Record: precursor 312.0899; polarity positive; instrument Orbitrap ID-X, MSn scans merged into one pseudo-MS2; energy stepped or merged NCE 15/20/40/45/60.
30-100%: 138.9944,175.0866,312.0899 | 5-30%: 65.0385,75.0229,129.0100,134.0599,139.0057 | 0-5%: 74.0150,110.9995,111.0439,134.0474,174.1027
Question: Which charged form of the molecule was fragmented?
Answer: [M+H]+
Question: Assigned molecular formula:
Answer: C17H14ClN3O
Question: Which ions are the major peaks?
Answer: 138.9944 C7H4ClO+, 110.9995 C6H4Cl+, 75.0229 C6H3+
Question: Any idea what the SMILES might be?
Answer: Clc1ccc(C(=O)Nc2ccc3nc(C)c(C)nc3c2)cc1
